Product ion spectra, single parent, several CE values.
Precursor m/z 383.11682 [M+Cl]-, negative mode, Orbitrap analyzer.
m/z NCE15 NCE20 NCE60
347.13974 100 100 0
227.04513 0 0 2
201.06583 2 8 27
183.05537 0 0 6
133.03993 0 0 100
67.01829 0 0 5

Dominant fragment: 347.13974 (C21H19N2O3-) at low energy, 133.03993 (C7H5N2O-) at high energy.
FRAGMENTS: 347.13974 C21H19N2O3-, 201.06583 C11H9N2O2-, 133.03993 C7H5N2O-
FORMULA: C21H20N2O3
SMILES: CCC(C(=O)Nc1ccccc1NC(=O)c1ccco1)c1ccccc1
